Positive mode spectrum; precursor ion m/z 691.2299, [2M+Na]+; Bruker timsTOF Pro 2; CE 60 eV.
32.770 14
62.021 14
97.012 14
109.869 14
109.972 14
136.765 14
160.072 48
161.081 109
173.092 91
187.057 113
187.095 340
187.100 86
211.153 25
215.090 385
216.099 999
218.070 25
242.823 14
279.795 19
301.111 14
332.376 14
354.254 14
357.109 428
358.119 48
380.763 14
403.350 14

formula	C16H19ClN4O2
precursor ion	C32H38Cl2N8NaO4+
fragments	357.109 C16H19ClN4NaO2+, 215.090 C9H12N4NaO+, 187.095 C8H12N4Na+
smiles	Cc1ccc(Cl)c(OC(C)C(=O)Nc2nnc3n2CCCC3)c1
name	2-(2-chloro-5-methylphenoxy)-N-{5H,6H,7H,8H-[1,2,4]triazolo[4,3-a]pyridin-3-yl}propanamide
